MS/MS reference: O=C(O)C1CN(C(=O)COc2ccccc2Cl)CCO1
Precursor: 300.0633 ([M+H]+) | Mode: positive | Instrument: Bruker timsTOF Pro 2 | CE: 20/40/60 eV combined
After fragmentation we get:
86.061 34
111.000 22
127.064 17
128.071 19
141.011 33
144.066 25
254.058 100
300.065 68
